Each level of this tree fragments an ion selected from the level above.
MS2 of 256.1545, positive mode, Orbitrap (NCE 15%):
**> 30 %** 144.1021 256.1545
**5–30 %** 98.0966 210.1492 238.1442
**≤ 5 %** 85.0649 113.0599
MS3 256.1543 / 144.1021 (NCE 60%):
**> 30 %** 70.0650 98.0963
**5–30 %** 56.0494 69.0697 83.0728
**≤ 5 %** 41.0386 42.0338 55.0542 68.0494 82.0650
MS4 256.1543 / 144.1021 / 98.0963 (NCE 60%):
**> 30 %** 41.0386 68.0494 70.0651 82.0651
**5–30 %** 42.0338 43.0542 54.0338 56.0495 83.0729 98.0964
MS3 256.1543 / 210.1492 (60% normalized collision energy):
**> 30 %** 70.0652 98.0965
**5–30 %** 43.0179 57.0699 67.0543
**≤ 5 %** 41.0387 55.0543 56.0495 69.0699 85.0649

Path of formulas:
C13H22NO4+, minus C6H8O2 gives C7H14NO2+, minus CH2O2 gives C6H12N+
C13H22NO4+, minus CH2O2 gives C12H20NO2+
Q: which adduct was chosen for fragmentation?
[M+H]+
Assigned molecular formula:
C13H21NO4
In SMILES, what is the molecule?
CC1CCCN(C(=O)C2CCCOC2)C1C(=O)O
